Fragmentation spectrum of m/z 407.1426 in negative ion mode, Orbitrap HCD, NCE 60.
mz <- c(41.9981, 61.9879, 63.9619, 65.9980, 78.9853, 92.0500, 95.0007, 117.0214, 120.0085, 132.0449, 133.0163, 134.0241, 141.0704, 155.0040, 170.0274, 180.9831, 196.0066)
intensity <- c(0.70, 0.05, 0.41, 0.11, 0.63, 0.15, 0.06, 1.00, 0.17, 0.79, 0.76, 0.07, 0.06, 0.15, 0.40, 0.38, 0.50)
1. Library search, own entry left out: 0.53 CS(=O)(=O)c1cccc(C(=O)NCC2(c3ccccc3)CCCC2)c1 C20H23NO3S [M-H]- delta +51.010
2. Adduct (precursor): [M-H]-
3. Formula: C23H24N2O3S
4. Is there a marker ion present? 41.9981 = cyanate
5. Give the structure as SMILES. S(C)(=O)(=O)c1cccc(NC(=O)N2CCC(c3cccc4ccccc34)CC2)c1
